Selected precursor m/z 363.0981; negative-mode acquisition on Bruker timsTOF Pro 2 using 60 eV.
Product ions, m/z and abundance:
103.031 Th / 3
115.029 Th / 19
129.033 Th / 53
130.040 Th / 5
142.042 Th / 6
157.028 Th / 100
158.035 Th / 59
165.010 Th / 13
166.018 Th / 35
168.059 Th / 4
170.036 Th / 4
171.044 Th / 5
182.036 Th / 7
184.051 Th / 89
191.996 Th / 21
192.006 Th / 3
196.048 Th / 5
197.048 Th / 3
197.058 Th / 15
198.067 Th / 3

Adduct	[M-H]-
Neutral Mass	364.1051
Formula	C15H17ClN6O3
Fragments	168.059 C9H11ClN-, 130.040 C7H4N3-
Smiles	CN(C)C(=O)C1CCC(C(=O)Nc2cc(-n3cnnn3)ccc2Cl)O1
